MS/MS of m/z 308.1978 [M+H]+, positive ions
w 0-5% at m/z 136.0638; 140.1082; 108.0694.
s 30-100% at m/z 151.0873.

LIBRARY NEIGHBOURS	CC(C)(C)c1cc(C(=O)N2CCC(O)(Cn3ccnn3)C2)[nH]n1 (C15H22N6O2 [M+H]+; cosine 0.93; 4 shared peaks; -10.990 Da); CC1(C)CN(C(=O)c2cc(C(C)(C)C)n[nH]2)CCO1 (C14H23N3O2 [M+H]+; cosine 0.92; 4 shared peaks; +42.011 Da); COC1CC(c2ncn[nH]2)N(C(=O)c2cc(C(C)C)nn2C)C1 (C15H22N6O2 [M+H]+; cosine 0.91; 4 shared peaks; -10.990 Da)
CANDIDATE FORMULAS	C15H30ClNO3 (-2.9 ppm), C16H25N3O3 (+3.0 ppm), C9H22FN9O2 (+8.1 ppm), C11H23F2N7O (-8.8 ppm); 14 CHNOPSFCl formulas within 10 ppm
FORMULA	C16H25N3O3
GROUPS	carboxylic acid, amide, piperidine, pyrazole
SMILES	CC(C)c1cc(C(=O)N2CCCCC2CCC(=O)O)nn1C
INSTRUMENT	Bruker timsTOF Pro 2
COLLISION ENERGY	40 eV
CCS	174.6
